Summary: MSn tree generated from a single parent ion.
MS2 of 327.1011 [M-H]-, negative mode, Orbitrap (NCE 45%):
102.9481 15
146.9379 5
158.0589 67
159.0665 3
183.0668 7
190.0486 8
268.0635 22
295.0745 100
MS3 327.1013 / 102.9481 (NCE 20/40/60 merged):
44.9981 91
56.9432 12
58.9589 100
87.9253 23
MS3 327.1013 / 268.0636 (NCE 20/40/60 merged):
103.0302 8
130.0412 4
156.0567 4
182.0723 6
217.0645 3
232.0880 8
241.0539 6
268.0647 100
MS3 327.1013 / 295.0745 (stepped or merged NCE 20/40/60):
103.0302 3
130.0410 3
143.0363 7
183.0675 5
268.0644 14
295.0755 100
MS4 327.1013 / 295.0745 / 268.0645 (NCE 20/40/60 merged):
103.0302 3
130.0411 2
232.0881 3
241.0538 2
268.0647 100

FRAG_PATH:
C17H16ClN4O-, minus C2H5NO gives C15H11ClN3-
C17H16ClN4O-, minus CH4O gives C16H12ClN4-, minus CHN gives C15H11ClN3-
Formula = C17H17ClN4O
Smiles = n1cnc2cnccc2c1NCC(C)(OC)c1cccc(Cl)c1
Name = N-[2-(3-Chlorophenyl)-2-methoxypropyl]pyrido[3,4-d]pyrimidin-4-amine
